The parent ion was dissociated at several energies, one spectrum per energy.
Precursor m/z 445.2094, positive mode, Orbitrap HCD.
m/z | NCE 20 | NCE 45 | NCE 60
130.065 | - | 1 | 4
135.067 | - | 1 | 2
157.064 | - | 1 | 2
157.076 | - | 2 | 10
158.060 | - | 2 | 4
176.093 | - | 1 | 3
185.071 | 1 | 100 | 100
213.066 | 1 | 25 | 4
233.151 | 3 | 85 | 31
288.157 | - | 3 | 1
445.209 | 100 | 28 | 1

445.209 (C23H25N8O2+) is most intense at low collision energy but is overtaken by 185.071 (C11H9N2O+) at high collision energy.
Identify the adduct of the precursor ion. [M+H]+. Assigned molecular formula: C23H24N8O2. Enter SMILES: Cc1nnc2ccc(N3CCCN(C(=O)Cn4nc(-c5ccccc5)ccc4=O)CC3)nn12.
